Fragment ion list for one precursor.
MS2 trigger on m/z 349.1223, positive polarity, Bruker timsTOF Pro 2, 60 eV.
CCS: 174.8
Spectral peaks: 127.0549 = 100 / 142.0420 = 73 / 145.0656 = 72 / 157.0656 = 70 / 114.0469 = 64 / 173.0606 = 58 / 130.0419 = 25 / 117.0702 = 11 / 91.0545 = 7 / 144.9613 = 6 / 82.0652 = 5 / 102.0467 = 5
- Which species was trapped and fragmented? [M+H]+
- What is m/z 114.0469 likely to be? C9H6+
- Single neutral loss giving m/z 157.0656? C6H12N2O3S
- Which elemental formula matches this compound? C17H20N2O4S
- What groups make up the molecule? amide; methoxy; sulfonamide; benzene ring; piperidine
- Give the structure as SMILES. COc1ccc(S(=O)(=O)N2CCC(C(N)=O)CC2)c2ccccc12
